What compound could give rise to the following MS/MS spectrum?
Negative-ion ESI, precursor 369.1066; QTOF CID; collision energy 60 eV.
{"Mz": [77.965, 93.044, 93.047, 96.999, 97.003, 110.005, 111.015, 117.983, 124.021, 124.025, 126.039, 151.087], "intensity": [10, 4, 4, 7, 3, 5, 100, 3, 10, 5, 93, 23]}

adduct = [M-H]-
formula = C15H22N4O3S2
smiles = Cc1csc(C(C)CNS(=O)(=O)c2cnn(C3CCOCC3)c2)n1
